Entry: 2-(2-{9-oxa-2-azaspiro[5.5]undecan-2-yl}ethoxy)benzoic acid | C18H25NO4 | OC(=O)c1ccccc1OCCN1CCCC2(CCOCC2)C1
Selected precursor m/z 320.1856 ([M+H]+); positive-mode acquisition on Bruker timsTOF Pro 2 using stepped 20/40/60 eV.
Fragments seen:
m/z (Th),abundance,Annotation
72.0812,7,C4H10N+
77.0388,5,C6H5+
79.0546,5,C6H7+
91.0549,4,C7H7+
93.0705,7,C7H9+
95.0863,6,C7H11+
182.1548,52,C11H20NO+
320.1864,100,C18H26NO4+
Collision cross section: 172.2
